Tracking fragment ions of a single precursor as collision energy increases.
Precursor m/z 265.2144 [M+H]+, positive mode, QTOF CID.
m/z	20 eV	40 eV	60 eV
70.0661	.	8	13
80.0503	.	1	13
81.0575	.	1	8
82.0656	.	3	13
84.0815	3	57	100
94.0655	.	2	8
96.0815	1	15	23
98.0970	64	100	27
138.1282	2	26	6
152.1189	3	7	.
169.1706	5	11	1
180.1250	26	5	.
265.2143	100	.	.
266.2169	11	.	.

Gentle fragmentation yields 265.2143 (C13H25N6+) as the main ion, while stronger fragmentation makes 84.0815 (C5H10N+) the main ion.
{"fragments": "180.1250 C8H14N5+; 169.1706 C10H21N2+; 138.1282 C9H16N+; 98.0970 C6H12N+; 96.0815 C6H10N+; 84.0815 C5H10N+; 82.0656 C5H8N+; 80.0503 C5H6N+", "formula": "C13H24N6", "smiles": "CN(CC1CC1)CC1CCN(Cc2nnn(C)n2)C1", "name": "(cyclopropylmethyl)(methyl)({1-[(2-methyl-2H-1,2,3,4-tetrazol-5-yl)methyl]pyrrolidin-3-yl}methyl)amine"}
